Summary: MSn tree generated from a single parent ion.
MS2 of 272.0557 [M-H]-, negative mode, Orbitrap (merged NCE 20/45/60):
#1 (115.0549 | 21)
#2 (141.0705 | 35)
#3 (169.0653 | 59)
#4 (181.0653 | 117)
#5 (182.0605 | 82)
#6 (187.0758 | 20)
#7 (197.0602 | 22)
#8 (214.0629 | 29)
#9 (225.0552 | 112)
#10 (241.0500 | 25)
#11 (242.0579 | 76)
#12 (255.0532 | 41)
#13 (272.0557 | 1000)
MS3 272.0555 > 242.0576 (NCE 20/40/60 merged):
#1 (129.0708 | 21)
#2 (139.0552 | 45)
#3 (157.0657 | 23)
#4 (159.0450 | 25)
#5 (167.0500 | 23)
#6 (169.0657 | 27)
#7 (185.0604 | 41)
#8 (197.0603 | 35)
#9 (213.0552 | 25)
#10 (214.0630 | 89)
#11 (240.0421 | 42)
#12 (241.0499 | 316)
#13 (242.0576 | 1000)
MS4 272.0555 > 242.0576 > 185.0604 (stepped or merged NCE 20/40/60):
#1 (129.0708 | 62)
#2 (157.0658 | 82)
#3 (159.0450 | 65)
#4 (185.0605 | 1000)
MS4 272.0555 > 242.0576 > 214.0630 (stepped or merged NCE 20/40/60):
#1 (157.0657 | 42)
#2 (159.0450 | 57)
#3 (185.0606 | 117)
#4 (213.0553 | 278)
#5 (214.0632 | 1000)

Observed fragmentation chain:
C14H10NO5- -(NO)-> C14H10O4- -(C2HO2)-> C12H9O2-
C14H10NO5- -(NO)-> C14H10O4- -(CO)-> C13H10O3-
Which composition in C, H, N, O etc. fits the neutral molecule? C14H11NO5. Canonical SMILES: Cc1ccc(C(=O)c2cc(O)c(O)c([N+](=O)[O-])c2)cc1. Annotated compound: Tolcapone.
